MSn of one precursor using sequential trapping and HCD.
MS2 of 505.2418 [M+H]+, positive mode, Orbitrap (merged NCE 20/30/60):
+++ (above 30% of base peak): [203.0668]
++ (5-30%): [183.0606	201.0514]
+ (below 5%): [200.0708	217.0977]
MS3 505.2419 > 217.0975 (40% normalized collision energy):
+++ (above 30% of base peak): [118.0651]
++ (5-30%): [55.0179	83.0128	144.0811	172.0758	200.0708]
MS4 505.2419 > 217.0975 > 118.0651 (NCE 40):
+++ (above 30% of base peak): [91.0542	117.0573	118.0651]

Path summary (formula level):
C29H31F2N4O2+ -(C17H18F2N2)-> C12H13N2O2+ -(C4H5NO2)-> C8H8N+
formula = C29H30F2N4O2
class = Benzene and substituted derivatives / Diphenylmethanes
smiles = N1(C(c2ccc(F)cc2)c2ccc(F)cc2)CCN(C(=O)CC(N)C(=O)N2Cc3ccccc3C2)CC1
name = 1G244
